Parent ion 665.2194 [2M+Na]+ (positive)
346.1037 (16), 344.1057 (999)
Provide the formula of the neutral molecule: C15H19N3O3S. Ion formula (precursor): C30H38N6NaO6S2+. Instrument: Bruker timsTOF Pro 2. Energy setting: 20/40/60 eV combined. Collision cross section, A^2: 244.9.
